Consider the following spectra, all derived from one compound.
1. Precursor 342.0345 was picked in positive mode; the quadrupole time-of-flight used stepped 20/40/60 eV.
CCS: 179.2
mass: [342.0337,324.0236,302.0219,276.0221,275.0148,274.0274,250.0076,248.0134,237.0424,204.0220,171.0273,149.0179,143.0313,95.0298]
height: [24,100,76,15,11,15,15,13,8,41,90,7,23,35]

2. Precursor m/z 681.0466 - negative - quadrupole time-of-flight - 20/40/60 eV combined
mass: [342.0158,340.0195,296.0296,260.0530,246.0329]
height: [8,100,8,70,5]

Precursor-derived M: 341.0272 from 342.0345 as [M+H]+, 341.0269 from 681.0466 as [2M-H]-.
{"formula": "C15H10ClF2NO4", "fragments": "from the [2M-H]- precursor, 340.0195 C15H9ClF2NO4-; 296.0296 C14H9ClF2NO2-; 260.0530 C14H8F2NO2-; 246.0329 C13H9ClNO2-", "name": "2-chloro-5-[3-(difluoromethoxy)benzamido]benzoic acid", "smiles": "c1cc(OC(F)F)cc(C(=O)Nc2ccc(Cl)c(C(=O)O)c2)c1"}
